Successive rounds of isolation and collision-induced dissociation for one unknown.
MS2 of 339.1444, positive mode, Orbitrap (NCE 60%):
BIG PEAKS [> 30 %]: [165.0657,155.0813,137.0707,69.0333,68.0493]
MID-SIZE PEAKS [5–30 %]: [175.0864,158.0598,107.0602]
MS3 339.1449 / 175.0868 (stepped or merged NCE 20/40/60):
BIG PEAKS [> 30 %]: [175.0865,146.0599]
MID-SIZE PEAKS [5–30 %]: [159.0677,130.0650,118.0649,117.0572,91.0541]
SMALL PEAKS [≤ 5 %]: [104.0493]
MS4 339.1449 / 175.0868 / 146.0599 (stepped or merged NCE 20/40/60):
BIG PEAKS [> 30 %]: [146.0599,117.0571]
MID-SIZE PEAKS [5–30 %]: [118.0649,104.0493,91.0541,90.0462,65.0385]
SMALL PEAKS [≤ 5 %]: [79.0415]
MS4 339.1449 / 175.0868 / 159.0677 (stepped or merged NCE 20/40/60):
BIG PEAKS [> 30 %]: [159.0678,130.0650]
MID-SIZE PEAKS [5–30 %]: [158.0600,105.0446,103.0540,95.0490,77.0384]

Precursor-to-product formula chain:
C18H19N4O3+, minus C8H8N2O2 gives C10H11N2O+, minus CH3N gives C9H8NO+
C18H19N4O3+, minus C8H8N2O2 gives C10H11N2O+, minus H2N gives C10H9NO+
Question: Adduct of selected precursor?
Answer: [M+H]+
Question: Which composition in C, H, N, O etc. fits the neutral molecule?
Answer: C18H18N4O3
Question: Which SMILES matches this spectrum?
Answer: Cc1ncn(CC(=O)NCc2cncc(-c3ccco3)c2)c(=O)c1C
